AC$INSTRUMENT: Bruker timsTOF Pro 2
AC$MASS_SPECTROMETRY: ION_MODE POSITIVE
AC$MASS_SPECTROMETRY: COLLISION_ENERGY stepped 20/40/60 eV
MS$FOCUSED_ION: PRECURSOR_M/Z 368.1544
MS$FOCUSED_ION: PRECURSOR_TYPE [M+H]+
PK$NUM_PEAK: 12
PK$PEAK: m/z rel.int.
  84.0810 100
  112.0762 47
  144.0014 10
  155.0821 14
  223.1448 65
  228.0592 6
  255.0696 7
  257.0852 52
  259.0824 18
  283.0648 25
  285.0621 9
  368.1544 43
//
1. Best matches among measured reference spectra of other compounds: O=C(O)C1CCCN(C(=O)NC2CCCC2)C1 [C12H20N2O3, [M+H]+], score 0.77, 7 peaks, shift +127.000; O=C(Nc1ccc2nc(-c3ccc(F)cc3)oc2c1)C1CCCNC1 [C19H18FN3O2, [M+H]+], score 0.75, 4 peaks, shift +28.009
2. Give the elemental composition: C18H23ClFN3O2
3. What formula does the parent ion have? C18H24ClFN3O2+
4. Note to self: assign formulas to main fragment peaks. 283.0648 C13H13ClFN2O2+; 257.0852 C12H15ClFN2O+; 255.0696 C12H13ClFN2O+; 223.1448 C12H19N2O2+; 155.0821 C7H11N2O2+; 144.0014 C6H4ClFN+; 112.0762 C6H10NO+; 84.0810 C5H10N+
5. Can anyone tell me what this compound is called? N3-(3-chloro-4-fluorophenyl)-N1-cyclopentylpiperidine-1,3-dicarboxamide
6. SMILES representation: O=C(Nc1ccc(F)c(Cl)c1)C1CCCN(C(=O)NC2CCCC2)C1
